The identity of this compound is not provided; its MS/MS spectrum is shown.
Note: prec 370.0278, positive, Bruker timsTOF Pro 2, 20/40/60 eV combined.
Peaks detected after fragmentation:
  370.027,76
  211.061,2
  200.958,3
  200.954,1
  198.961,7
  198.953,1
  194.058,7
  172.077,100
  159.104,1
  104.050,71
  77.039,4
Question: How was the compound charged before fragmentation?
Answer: [M+Na]+
Question: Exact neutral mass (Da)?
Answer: 347.0383
Question: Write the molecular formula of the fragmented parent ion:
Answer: C17H14ClNNaO3S+
Question: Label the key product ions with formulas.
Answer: 172.077 C11H10NO+; 77.039 C6H5+
Question: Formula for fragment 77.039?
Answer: C6H5+
Question: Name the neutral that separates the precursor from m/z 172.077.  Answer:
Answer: C6H4ClNaO2S
Question: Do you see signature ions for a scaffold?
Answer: 77.039 = phenyl
Question: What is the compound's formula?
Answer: C17H14ClNO3S
Question: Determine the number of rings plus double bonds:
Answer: 11
Question: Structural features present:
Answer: benzene ring, aryl chloride
Question: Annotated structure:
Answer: Cc1oc(-c2ccccc2)nc1CS(=O)(=O)c1cccc(Cl)c1
Question: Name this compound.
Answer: 4-[(3-chlorobenzenesulfonyl)methyl]-5-methyl-2-phenyl-1,3-oxazole
